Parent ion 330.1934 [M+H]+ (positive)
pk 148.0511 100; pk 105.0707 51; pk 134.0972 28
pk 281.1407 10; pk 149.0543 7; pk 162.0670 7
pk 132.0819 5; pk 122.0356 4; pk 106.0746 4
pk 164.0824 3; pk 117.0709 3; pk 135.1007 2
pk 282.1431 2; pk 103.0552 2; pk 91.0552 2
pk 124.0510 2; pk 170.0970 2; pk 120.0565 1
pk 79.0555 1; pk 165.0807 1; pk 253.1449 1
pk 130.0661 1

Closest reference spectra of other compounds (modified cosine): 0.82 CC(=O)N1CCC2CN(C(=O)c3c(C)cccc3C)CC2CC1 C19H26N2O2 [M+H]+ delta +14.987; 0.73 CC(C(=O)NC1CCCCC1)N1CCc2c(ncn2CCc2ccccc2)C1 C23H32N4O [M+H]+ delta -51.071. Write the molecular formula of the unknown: C17H23N5O2. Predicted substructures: amide; methoxy; secondary amine; benzene ring; pyrazole. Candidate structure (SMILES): COC(CNCC1CNc2c(C(N)=O)cnn2C1)c1ccccc1. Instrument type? Bruker timsTOF Pro 2. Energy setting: 40 eV. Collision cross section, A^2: 174.3.
